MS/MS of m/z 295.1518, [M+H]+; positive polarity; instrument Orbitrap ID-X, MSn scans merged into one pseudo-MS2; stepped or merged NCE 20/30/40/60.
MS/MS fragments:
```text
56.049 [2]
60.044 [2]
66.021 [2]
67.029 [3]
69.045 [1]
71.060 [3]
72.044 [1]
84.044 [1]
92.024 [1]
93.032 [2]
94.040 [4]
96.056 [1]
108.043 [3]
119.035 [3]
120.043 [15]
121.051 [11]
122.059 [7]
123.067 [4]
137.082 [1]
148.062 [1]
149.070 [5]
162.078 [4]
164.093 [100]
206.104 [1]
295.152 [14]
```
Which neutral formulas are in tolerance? C20H22S (+1.0 ppm), C12H18N6O3 (+1.6 ppm), C9H19FN6O4 (-2.2 ppm), C10H23N4O4P (-4.0 ppm), C11H23ClN4O3 (-4.6 ppm); 10 CHNOPSFCl formulas within 5 ppm. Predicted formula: C12H18N6O3. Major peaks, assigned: 164.093 C7H10N5+; 149.070 C6H7N5+; 122.059 C5H6N4+; 121.051 C5H5N4+; 120.043 C5H4N4+. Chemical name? Puromycin aminonucleoside. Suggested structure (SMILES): CN(C)c1ncnc2c1ncn2C1OC(CO)C(N)C1O.
